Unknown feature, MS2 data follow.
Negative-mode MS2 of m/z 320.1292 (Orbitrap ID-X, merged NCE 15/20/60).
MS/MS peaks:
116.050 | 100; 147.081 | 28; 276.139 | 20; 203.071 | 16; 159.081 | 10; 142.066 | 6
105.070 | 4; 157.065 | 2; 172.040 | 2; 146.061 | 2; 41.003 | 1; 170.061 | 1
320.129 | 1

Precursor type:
[M-H]-
Molecular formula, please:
C20H19NO3
Structural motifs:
carboxylic acid, ketone, benzene ring, indole
Compound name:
Auxinole
2D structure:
Cc1ccc(C(=O)CC(C(=O)O)c2c[nH]c3ccccc23)c(C)c1
